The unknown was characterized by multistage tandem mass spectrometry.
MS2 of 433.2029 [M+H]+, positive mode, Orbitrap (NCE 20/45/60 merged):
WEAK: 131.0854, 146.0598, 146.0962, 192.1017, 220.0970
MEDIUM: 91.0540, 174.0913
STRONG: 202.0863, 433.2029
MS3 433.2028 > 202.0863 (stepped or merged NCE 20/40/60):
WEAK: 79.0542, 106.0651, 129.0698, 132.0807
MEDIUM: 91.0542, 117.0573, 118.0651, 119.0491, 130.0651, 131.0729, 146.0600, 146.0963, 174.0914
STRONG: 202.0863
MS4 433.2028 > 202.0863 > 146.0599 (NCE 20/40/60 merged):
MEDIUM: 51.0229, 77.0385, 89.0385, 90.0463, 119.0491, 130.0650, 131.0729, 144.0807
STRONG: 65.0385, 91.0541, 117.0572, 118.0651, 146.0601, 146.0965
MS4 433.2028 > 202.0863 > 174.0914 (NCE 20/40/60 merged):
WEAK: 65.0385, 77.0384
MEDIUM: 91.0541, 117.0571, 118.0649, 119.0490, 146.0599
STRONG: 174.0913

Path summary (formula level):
C25H26FN4O2+ -(C13H14FN3)-> C12H12NO2+ -(C3H4O)-> C9H8NO+
C25H26FN4O2+ -(C13H14FN3)-> C12H12NO2+ -(CO)-> C11H12NO+
Which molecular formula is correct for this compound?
C25H25FN4O2
Canonical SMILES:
Cc1ccc(C(=O)N2CCCn3nc(-c4ccc(F)cc4)cc3C2)cc1N1CCCC1=O
